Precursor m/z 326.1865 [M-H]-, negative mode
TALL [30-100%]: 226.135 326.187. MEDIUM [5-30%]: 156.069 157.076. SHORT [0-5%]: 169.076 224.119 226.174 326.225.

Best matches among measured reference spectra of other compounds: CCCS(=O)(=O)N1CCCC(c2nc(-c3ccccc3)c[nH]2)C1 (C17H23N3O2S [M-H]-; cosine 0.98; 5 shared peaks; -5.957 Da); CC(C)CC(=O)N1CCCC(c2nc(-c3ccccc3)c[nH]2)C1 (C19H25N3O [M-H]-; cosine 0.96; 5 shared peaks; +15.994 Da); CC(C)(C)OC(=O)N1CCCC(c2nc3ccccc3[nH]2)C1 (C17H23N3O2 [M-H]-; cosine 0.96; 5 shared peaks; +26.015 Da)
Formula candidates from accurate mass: C14H26ClN7 (-0.1 ppm), C19H25N3O2 (-2.8 ppm), C10H27FN7O2P (-3.1 ppm); 14 CHNOPSFCl formulas within 5 ppm
Determine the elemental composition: C19H25N3O2
What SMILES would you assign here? CC(C)(C)OC(=O)N1CCCC(c2ncc(-c3ccccc3)[nH]2)C1
MS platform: Orbitrap ID-X
Which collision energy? NCE 20/45/60 merged
